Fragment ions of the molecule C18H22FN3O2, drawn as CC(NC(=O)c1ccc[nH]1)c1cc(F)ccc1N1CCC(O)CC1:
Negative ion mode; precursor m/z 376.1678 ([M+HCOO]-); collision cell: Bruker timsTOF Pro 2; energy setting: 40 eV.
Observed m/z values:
- 109.0401 (111)
- 135.0556 (223)
- 229.0770 (54)
- 246.1041 (58)
- 258.1047 (55)
- 312.1515 (121)
- 315.1394 (43)
- 330.1625 (999)
Collision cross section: 184.9
